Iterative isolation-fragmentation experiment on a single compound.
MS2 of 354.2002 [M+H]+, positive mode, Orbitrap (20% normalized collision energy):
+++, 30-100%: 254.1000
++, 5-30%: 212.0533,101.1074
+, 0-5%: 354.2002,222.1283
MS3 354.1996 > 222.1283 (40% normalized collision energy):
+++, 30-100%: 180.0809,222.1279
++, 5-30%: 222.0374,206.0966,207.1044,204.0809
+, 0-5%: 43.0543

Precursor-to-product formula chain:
C21H28N3S+ -(C5H12N2S)-> C16H16N+
Identify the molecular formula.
C21H27N3S
Identify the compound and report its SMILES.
CC(C)c1ccc2c(c1)C(N1CCN(C)CC1)Cc1cccnc1S2
